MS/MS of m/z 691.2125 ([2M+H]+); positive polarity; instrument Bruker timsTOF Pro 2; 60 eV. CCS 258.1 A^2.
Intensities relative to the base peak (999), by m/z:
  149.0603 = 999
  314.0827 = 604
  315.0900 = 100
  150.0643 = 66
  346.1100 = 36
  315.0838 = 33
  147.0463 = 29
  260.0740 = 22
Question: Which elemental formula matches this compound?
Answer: C18H16FNO5
Question: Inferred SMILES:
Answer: COC(=O)c1cc(NC(=O)Cc2ccc3c(c2)OCCO3)ccc1F
